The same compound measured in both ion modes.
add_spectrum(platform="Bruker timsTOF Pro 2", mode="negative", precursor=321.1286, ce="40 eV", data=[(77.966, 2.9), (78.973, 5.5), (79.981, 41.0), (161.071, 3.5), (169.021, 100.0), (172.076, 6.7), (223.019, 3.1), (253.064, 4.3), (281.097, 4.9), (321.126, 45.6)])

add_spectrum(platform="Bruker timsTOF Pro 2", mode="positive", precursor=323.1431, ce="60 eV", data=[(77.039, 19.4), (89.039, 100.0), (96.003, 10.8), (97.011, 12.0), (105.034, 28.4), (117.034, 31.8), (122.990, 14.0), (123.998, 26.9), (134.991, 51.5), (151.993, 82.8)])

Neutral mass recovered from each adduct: 322.1359 from 321.1286 as [M-H]-, 322.1358 from 323.1431 as [M+H]+.
FORMULA	C16H22N2O3S
FRAGMENTS	from the [M-H]- precursor, 281.097 C13H17N2O3S-; 172.076 C11H10NO-; 169.021 C7H7NO2S-; 79.981 H2NO2S-; 78.973 HNO2S-
SMILES	Cc1ccc(S(N)(=O)=O)c(C(=O)N(C2CC2)C(C)C2CC2)c1
NAME	N-cyclopropyl-N-(1-cyclopropylethyl)-5-methyl-2-sulfamoylbenzamide
